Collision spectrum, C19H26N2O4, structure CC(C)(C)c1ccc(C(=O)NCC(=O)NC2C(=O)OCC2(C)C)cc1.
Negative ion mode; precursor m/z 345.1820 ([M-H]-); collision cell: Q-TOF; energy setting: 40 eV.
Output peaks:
Product m/z | norm. int.
--- | ---
287.177 | 100
272.168 | 54
216.103 | 50
271.182 | 31
190.124 | 27
176.108 | 25
172.113 | 16
214.111 | 14
133.102 | 10
188.107 | 10
345.184 | 9
284.166 | 8
153.067 | 8
138.056 | 6
244.171 | 5
202.123 | 5
228.176 | 3
254.156 | 3
175.113 | 2
245.130 | 2
Ion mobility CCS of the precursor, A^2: 196.3
